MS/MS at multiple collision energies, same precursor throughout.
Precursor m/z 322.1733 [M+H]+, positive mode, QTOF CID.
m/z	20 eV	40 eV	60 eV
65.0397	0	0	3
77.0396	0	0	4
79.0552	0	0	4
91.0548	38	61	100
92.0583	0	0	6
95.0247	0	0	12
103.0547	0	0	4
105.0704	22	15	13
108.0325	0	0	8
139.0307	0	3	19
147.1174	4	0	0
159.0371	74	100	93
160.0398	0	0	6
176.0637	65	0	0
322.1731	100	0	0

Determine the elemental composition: C17H21F2N3O. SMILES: c1cc(C(=O)NCC(c2ccccc2)C(C)C)nn1CC(F)F. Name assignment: 1-(2,2-difluoroethyl)-N-(3-methyl-2-phenylbutyl)-1H-pyrazole-3-carboxamide.
